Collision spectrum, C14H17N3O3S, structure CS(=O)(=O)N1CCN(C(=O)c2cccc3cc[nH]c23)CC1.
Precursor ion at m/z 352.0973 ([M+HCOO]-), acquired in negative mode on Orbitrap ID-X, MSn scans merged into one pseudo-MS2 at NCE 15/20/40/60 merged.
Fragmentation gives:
mz=41.9983 ab=19 assignment=CNO-
mz=44.9977 ab=6
mz=63.9623 ab=2 assignment=O2S-
mz=78.9733 ab=5 assignment=HNO2S-
mz=78.9858 ab=3 assignment=CH3O2S-
mz=93.9967 ab=25 assignment=CH4NO2S-
mz=114.0350 ab=2 assignment=C8H4N-
mz=115.0428 ab=2 assignment=C8H5N-
mz=116.0506 ab=51 assignment=C8H6N-
mz=141.0458 ab=11 assignment=C9H5N2-
mz=158.0610 ab=3 assignment=C10H8NO-
mz=159.0563 ab=22 assignment=C9H7N2O-
mz=185.0721 ab=64 assignment=C11H9N2O-
mz=228.1141 ab=79 assignment=C13H14N3O-
mz=306.0914 ab=100 assignment=C14H16N3O3S-
